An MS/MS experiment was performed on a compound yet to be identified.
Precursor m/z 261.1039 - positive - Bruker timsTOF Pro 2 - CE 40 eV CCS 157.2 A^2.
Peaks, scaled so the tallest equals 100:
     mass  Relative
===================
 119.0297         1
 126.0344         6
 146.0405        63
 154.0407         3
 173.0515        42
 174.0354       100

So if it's [M+H]+, the molecule itself is 261.1039 - 1.0073 = 260.0966 Da.
Elemental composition C14H13FN2O2 (+2.0 ppm, RDBE 9), picked from 23 formulas within 10 ppm.
Consistent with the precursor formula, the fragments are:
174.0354 C10H5FNO+, loss of C4H9NO
173.0515 C10H6FN2+, loss of C4H8O2
146.0405 C9H5FN+, loss of C5H9NO2
Which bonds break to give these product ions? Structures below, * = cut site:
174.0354 *C(=O)c1cc(F)cc2cccnc12
146.0405 *c1cc(F)cc2cccnc12
Assigned: 6-fluoro-N-(oxolan-3-yl)quinoline-8-carboxamide / C14H13FN2O2 / O=C(NC1CCOC1)c1cc(F)cc2cccnc12
